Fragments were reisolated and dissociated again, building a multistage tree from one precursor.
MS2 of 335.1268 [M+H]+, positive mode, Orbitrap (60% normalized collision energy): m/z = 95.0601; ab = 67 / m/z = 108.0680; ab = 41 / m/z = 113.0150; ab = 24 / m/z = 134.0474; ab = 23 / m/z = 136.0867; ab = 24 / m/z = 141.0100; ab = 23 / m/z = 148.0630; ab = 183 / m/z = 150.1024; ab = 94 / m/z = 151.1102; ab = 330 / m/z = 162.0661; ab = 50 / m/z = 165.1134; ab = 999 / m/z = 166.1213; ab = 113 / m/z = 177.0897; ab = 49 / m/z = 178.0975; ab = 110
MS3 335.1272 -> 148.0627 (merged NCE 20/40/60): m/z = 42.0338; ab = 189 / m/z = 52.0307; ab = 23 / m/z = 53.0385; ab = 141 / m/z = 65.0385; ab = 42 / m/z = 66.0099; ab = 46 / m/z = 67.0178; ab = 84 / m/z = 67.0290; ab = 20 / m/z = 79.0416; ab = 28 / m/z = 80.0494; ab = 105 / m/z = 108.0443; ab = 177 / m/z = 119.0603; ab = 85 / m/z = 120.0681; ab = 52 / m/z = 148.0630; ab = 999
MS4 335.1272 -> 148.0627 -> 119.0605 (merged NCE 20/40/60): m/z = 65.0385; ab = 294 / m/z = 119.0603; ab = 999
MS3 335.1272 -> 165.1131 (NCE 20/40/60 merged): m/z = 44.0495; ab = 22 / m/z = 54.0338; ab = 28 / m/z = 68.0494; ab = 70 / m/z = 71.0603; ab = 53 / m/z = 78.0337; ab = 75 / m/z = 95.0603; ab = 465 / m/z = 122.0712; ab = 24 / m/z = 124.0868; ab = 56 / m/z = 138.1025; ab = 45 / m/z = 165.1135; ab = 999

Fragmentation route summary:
C16H20ClN4O2+ -(C8H7ClO2)-> C8H13N4+
Q: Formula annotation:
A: C16H19ClN4O2
Q: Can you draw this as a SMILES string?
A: Cc1cc(CNC(=O)COc2ccc(Cl)cc2)nc(N(C)C)n1
